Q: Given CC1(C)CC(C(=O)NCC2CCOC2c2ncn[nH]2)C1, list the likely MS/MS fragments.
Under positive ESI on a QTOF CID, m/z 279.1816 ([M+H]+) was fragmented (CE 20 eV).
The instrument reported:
strong (>30%): 152.082 [C7H10N3O+] 169.109 [C7H13N4O+] 279.182 [C14H23N4O2+]
medium (5-30%): 83.086 [C6H11+] 140.082 [C6H10N3O+]
weak (<5%): 111.081 [C7H11O+]
Collision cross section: 169.8
